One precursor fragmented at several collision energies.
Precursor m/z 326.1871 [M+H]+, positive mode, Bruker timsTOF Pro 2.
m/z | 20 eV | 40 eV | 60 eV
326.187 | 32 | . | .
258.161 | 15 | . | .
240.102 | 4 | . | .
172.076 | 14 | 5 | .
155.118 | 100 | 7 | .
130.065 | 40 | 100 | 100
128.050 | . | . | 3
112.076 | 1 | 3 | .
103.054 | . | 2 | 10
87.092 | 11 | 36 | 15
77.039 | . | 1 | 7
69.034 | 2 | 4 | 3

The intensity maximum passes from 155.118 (C8H15N2O+) at low energy to 130.065 (C9H8N+) at high energy.
Main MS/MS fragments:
258.161 C15H20N3O+; 172.076 C11H10NO+; 155.118 C8H15N2O+; 130.065 C9H8N+; 87.092 C4H11N2+
What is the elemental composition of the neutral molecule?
C19H23N3O2
State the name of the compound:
1-(4-cyclopropanecarbonylpiperazin-1-yl)-3-(1H-indol-3-yl)propan-1-one
Structure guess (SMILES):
N1(C(=O)CCc2c[nH]c3ccccc23)CCN(C(=O)C2CC2)CC1
